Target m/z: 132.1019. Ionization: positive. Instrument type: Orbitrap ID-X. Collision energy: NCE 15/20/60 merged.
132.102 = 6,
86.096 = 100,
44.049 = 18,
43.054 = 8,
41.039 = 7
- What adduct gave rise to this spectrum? [M+H]+
- Neutral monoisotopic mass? 131.0946
- State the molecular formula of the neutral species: C6H13NO2
- Which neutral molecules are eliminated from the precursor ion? CH2O2 (formic acid (or H2O + CO)) to 86.096
- Total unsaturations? 1
- Compound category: Organic acids and derivatives > Carboxylic acids and derivatives > Amino acids, peptides, and analogues
- Biosynthesis-based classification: Amino acids and Peptides; Small peptides; Aminoacids
- Structure, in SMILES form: CC(C)CC(N)C(=O)O
- Known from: Caenorhabditis elegans, Homo sapiens and 17 more
